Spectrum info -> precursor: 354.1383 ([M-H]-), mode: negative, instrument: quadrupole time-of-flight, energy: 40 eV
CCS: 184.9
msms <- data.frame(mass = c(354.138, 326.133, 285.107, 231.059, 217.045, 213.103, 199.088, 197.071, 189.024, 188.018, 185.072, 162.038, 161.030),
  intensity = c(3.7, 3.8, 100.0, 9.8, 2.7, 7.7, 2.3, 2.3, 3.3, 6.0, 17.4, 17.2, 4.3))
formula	C18H21N5OS
fragments	285.107 C16H17N2OS-, 231.059 C12H11N2OS-, 188.018 C10H6NOS-, 162.038 C9H8NS-, 161.030 C9H7NS-
smiles	Cc1ccc(-c2c[nH]cc2C(=O)N2CCC(Cn3ccnn3)CC2)s1
